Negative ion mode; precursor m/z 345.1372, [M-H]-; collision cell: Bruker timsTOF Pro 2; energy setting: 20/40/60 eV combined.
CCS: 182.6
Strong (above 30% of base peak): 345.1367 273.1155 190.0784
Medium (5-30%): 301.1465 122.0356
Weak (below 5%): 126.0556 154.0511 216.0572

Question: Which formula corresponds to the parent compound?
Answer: C17H19FN4O3
Question: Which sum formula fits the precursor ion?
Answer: C17H18FN4O3-
Question: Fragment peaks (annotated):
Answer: 301.1465 C16H18FN4O-; 273.1155 C14H14FN4O-; 190.0784 C10H9FN3-
Question: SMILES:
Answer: Cc1cc(NC(=O)CN2CCCC2C(=O)O)n(-c2ccc(F)cc2)n1
